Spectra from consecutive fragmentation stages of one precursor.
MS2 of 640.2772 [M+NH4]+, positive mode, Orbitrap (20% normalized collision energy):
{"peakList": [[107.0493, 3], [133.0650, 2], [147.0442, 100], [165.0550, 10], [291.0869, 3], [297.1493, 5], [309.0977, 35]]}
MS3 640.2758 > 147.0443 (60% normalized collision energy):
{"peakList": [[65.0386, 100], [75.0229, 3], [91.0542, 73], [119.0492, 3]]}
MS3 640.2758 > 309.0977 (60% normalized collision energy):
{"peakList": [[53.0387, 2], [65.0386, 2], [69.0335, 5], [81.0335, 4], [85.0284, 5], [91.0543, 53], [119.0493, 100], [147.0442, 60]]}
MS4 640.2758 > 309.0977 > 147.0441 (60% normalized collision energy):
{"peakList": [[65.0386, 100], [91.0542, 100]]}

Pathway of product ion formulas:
C34H42NO11+ -(C25H35NO9)-> C9H7O2+
C34H42NO11+ -(C19H25NO4)-> C15H17O7+ -(C6H10O5)-> C9H7O2+
Question: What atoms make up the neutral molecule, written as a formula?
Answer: C34H38O11
Question: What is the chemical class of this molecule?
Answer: Diarylheptanoids / Linear diarylheptanoids
Question: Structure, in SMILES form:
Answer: O=C(CCc1ccc(O)cc1)CC(CCc1ccc(O)cc1)OC1OC(COC(=O)C=Cc2ccc(O)cc2)C(O)C(O)C1O
